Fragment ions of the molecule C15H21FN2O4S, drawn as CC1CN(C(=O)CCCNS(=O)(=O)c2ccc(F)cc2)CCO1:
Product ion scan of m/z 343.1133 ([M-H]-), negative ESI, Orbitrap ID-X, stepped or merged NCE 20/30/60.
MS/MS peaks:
>30%:
158.9915; 343.1128; 174.0024; 110.0407
5-30%:
242.0286; 95.0298
<5%:
79.9807
